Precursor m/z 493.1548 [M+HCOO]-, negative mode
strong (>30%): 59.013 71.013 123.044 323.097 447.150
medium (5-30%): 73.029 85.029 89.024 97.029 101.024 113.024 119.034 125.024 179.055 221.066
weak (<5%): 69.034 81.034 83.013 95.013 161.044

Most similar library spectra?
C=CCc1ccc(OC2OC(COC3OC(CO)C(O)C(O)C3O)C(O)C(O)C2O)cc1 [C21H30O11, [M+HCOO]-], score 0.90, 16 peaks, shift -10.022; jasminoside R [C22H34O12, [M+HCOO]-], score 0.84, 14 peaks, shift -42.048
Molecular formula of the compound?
C19H28O12
Main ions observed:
447.150 C19H27O12-; 123.044 C7H7O2-; 59.013 C2H3O2-
Losses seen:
CH2O2 (formic acid from the adduct) to 447.150
Telltale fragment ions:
113.024 = hexuronic-acid or hexose ring fragment; 59.013 = acetate or sugar cross-ring ion
Can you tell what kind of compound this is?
Organooxygen compounds
Enter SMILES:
Cc1cc(O)cc(OC2OC(COC3OC(CO)C(O)C(O)C3O)C(O)C(O)C2O)c1
Best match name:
Orcinol gentiobioside
Most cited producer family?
Hypoxidaceae
Which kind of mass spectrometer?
Orbitrap ID-X
CE:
merged NCE 15/20/60
